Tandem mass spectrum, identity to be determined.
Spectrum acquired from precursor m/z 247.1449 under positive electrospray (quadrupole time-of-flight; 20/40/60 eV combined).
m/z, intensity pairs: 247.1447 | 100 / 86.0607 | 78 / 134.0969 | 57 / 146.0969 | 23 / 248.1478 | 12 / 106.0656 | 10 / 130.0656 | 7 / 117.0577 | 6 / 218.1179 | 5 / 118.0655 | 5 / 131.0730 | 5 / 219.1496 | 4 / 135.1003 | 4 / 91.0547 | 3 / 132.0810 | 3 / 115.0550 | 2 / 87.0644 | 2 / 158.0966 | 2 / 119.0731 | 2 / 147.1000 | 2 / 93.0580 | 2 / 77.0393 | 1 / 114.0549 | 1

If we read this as [M+H]+, the neutral should be 247.1449 - 1.0073 = 246.1376 Da.
8 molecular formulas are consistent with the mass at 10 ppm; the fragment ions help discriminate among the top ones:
C7H18N8S +0.4 ppm, 9%
C11H19FN2O3 -1.4 ppm, 34%
C14H18N2O2 +3.2 ppm, 92%
C9H19ClN6 +6.7 ppm, 3%
C7H15FN8O +9.5 ppm, 88%
Top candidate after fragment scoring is C14H18N2O2 at +3.2 ppm with RDBE 7.
Fragment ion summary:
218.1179 C13H16NO2+, loss of CH3N
146.0969 C10H12N+, loss of C4H7NO2
134.0969 C9H12N+, loss of C5H7NO2
131.0730 C9H9N+, loss of C5H10NO2
130.0656 C9H8N+, loss of C5H11NO2
118.0655 C8H8N+, loss of C6H11NO2
117.0577 C8H7N+, loss of C6H12NO2
106.0656 C7H8N+, loss of C7H11NO2
86.0607 C4H8NO+, loss of C10H11NO
Spectrum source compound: C1COC(C(=O)N2CC(C)c3ccccc32)CN1, C14H18N2O2.
